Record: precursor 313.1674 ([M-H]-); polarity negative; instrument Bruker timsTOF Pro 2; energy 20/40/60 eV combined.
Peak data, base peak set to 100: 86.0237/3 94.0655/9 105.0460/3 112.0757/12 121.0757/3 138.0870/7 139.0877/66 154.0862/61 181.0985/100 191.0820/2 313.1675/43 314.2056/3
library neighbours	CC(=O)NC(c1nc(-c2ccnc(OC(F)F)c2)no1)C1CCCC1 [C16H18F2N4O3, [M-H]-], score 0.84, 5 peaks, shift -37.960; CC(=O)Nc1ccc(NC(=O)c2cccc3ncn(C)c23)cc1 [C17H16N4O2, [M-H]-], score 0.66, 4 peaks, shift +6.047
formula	C17H22N4O2
precursor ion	C17H21N4O2-
fragments	121.0757 C7H9N2-, 112.0757 C6H10NO-, 94.0655 C6H8N-
name	N-{cyclopentyl[3-(3-ethylpyridin-4-yl)-1,2,4-oxadiazol-5-yl]methyl}acetamide
smiles	CCc1cnccc1-c1noc(C(NC(C)=O)C2CCCC2)n1
